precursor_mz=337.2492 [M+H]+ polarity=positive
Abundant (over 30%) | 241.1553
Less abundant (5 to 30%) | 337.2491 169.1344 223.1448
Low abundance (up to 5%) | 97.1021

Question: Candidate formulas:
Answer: C19H32N2O3 (+1.9 ppm), C12H29FN8O2 (+6.5 ppm), C14H30F2N6O (-8.9 ppm); 16 CHNOPSFCl formulas within 10 ppm
Question: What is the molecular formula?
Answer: C19H32N2O3
Question: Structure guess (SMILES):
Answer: CC1CCCC(OC(C)C(=O)N2CCC(N3CCCC3=O)CC2)C1
Question: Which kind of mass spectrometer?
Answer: Bruker timsTOF Pro 2
Question: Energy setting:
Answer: 20 eV
Question: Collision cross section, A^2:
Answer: 183.3
